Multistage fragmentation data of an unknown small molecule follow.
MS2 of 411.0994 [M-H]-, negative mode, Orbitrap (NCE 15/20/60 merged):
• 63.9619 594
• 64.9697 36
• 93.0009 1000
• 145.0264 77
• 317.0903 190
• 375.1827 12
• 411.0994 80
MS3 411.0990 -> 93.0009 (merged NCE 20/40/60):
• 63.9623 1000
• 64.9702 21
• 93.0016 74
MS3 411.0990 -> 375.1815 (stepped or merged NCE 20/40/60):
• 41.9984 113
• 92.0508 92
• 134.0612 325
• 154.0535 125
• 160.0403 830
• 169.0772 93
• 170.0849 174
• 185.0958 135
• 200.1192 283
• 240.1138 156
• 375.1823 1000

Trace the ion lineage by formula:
C19H18F3N2O3S- -(C17H13F3N2O)-> C2H5O2S-
Formula	C19H19F3N2O3S
Smiles	CCS(=O)(=O)N1CCCc2cc(NC(=O)c3ccccc3C(F)(F)F)ccc21
